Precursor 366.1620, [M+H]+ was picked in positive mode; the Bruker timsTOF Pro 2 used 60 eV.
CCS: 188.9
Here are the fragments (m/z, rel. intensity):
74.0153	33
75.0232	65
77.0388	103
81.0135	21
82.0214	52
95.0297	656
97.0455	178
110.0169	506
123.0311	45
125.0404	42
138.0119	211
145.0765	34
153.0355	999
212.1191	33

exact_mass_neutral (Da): 365.1540
PRECURSOR_FORMULA: C21H21FN3O2+
Annotate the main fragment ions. 153.0355 C8H6FO2+, 125.0404 C7H6FO+, 97.0455 C6H6F+, 95.0297 C6H4F+, 82.0214 C5H3F+, 77.0388 C6H5+, 75.0232 C6H3+
State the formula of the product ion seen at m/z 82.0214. C5H3F+
Interpret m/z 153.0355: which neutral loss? C13H15N3
Informative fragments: 77.0388 = phenyl
Neutral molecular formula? C21H20FN3O2
How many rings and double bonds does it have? 13
Substructures: amide; methoxy; benzene ring; pyrazole; aryl fluoride
Structure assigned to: N-(3-cyclopropyl-4-methyl-1-phenyl-1H-pyrazol-5-yl)-5-fluoro-2-methoxybenzamide
SMILES: COc1ccc(F)cc1C(=O)Nc1c(C)c(C2CC2)nn1-c1ccccc1
